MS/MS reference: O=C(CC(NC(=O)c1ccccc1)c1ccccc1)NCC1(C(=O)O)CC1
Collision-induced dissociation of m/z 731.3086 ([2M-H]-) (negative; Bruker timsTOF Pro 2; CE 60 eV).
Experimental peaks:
ms2 <- data.frame(x = c(114.057, 120.046, 146.061, 156.067, 244.099, 365.152),
  abundance = c(52, 16, 9, 3, 100, 39),
  annotation = c("C5H8NO2-", "C7H6NO-", "C9H8NO-", "C7H10NO3-", "C14H14NO3-", "C21H21N2O4-"))
Collision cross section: 268.6
